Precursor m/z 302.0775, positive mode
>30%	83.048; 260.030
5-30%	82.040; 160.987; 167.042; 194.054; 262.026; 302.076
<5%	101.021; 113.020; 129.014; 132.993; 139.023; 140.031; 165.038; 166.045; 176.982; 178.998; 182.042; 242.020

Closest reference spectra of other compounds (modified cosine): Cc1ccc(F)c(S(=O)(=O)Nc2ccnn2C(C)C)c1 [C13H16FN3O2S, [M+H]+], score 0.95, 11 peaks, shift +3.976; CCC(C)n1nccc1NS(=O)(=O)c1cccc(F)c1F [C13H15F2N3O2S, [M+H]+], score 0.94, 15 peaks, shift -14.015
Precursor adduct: [M+H]+
Possible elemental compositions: C12H13F2N3O2S (+1.9 ppm), C9H14F3N3O3S (-1.9 ppm), C7H8F5N7O (-2.7 ppm), C15H12FN3OS (+5.7 ppm), C12H10F3N3O3 (+9.3 ppm); 45 CHNOPSFCl formulas within 10 ppm
Formula: C12H13F2N3O2S
Proposed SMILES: CC(C)n1nccc1NS(=O)(=O)c1ccc(F)cc1F
Instrument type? Bruker timsTOF Pro 2
Energy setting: 20/40/60 eV combined
Collision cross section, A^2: 161.2
